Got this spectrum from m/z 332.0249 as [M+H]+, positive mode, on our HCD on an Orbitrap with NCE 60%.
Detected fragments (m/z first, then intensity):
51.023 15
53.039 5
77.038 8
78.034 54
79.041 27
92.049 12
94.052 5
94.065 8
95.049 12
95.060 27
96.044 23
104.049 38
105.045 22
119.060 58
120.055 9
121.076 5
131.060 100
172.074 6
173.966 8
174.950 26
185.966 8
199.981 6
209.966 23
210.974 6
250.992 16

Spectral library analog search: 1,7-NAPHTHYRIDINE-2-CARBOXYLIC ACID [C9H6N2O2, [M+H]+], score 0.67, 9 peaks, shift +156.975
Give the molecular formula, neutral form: C12H10BrN7
Molecular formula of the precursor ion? C12H11BrN7+
Annotate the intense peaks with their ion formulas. 185.966 C5H5BrN3+; 173.966 C4H5BrN3+; 79.041 C5H5N+; 78.034 C5H4N+
What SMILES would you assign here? Brc1cnc(NCc2cn(-c3ccncc3)nn2)nc1
